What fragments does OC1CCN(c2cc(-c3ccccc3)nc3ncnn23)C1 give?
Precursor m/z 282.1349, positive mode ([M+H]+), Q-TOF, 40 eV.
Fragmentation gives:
mz,intensity
104.050,10
115.055,4
128.050,17
155.061,20
170.069,10
171.067,56
180.082,10
181.088,8
183.080,4
184.087,7
195.067,5
196.078,11
197.083,23
212.091,17
222.104,12
224.094,35
240.113,9
254.104,33
264.125,27
282.135,100
CCS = 166.1
